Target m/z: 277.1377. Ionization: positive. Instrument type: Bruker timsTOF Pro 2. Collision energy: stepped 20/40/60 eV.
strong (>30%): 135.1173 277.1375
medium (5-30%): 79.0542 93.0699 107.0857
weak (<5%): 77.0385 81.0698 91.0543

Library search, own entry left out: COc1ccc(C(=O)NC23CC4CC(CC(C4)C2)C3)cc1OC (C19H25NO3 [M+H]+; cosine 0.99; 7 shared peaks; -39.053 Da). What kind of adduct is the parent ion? [M+H]+. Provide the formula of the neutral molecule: C15H20N2OS. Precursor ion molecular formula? C15H21N2OS+. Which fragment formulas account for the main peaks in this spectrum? 135.1173 C10H15+; 93.0699 C7H9+; 79.0542 C6H7+. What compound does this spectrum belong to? N-(5-methyl-1,3-thiazol-2-yl)adamantane-1-carboxamide. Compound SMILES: Cc1cnc(NC(=O)C23CC4CC(CC(C4)C2)C3)s1.
